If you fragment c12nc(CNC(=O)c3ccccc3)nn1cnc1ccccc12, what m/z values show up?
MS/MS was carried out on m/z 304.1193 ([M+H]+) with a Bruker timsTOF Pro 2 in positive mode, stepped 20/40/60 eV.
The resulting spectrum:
        idx Product m/z    Height %  Annotation
          1     77.0393          48       C6H5+
          2    105.0341         100      C7H5O+
          3    183.0671          16    C10H7N4+
          4    286.1092           6   C17H12N5+
          5    304.1200          19  C17H14N5O+
CCS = 171.4
